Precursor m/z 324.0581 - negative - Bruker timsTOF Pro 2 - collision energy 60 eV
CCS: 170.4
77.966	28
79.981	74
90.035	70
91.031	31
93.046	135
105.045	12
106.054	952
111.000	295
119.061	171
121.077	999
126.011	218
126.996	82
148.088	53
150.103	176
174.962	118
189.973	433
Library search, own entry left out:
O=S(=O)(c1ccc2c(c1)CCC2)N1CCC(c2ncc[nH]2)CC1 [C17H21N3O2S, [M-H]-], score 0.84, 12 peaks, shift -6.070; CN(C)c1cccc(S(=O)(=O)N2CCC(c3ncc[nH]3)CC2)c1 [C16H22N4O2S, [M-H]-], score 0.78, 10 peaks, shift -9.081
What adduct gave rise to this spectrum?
[M-H]-
Formulas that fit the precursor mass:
C12H10ClF2N7 (-0.2 ppm), C14H16ClN3O2S (+0.6 ppm), C10H17ClF4NO2P (+9.9 ppm); 81 CHNOPSFCl formulas within 10 ppm
Which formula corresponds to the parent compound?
C14H16ClN3O2S
Formula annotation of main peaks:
189.973 C6H5ClNO2S-, 150.103 C8H12N3-, 121.077 C7H9N2-, 111.000 C6H4Cl-, 106.054 C6H6N2-
Does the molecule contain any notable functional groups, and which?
sulfonamide, benzene ring, piperidine, imidazole, aryl chloride
Q: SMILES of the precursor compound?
C1CN(S(=O)(=O)c2cccc(Cl)c2)CCC1c1ncc[nH]1
What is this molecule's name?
1-(3-chlorobenzenesulfonyl)-4-(1H-imidazol-2-yl)piperidine
